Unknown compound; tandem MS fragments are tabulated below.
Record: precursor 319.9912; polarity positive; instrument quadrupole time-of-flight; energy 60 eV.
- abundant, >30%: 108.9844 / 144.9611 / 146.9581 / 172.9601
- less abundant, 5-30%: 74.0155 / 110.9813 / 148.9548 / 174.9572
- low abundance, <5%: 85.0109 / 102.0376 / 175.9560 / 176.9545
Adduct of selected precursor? [M+H]+. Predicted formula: C12H11Cl2NO3S. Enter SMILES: O=C(NC1(C(=O)O)CCSC1)c1cccc(Cl)c1Cl.
